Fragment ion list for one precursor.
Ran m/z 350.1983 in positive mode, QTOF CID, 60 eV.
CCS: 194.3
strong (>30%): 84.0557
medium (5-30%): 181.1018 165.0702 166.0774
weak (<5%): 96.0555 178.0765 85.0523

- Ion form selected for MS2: [M+H]+
- Molecular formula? C20H23N5O
- Annotated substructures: urea, benzene ring
- Elucidated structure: Cc1cccc(-c2ccc(CNC(=O)N(C)Cc3ncnn3C)cc2)c1
